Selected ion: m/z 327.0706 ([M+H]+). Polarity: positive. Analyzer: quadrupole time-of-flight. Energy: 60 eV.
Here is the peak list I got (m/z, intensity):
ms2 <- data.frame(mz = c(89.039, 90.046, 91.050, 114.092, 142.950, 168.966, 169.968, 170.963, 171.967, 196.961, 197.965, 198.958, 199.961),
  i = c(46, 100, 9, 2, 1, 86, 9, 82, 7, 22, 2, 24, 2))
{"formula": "C14H19BrN2O2", "smiles": "Cc1cc(Br)ccc1C(=O)NCC1CN(C)CCO1"}
